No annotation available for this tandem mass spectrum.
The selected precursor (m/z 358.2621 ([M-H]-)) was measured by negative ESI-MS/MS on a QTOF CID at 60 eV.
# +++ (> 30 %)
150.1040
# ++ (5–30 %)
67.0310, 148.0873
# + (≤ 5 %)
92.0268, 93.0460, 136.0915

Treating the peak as [M-H]- leaves a neutral of 358.2621 + 1.0073 = 359.2694 Da.
9 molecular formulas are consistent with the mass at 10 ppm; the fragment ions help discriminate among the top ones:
C17H34FN5O2 -0.8 ppm, 88%
C18H38N3O2P -2.2 ppm, 88%
C20H33N5O +2.4 ppm, 99%
C17H37N5OS -7.0 ppm, 88%
Top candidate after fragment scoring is C20H33N5O at +2.4 ppm with RDBE 7.
Can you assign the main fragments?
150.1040 C8H12N3-, loss of C12H20N2O
148.0873 C8H10N3-, loss of C12H22N2O
67.0310 C3H3N2-, loss of C17H29N3O
Result: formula C20H33N5O, SMILES O=C(NCC1CCCN1C1CCCCC1)N1CCCCC1c1cc[nH]n1
